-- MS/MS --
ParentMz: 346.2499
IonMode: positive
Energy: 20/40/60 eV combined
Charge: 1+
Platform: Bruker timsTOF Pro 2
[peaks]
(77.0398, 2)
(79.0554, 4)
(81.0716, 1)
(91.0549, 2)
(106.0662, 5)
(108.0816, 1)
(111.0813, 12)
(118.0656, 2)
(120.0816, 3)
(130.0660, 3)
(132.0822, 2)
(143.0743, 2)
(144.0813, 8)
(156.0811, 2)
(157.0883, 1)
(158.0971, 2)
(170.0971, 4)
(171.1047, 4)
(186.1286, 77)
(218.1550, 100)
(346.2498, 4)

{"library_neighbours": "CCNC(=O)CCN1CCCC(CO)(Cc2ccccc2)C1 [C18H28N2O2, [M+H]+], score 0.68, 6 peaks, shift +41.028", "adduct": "[M+H]+", "candidate_formulas": "C19H36ClNO2 (-2.4 ppm), C20H31N3O2 (+2.9 ppm), C17H35N3O2S (-6.9 ppm); 14 CHNOPSFCl formulas within 10 ppm", "formula": "C20H31N3O2", "precursor_ion": "C20H32N3O2+", "fragments": "218.1550 C14H20NO+; 186.1286 C13H16N+; 171.1047 C12H13N+; 170.0971 C12H12N+; 144.0813 C10H10N+; 111.0813 C7H11O+; 106.0662 C7H8N+; 79.0554 C6H7+", "smiles": "C1CC(Nc2ccccc2CN2CCCC(C(N)=O)C2)CCC1OC"}
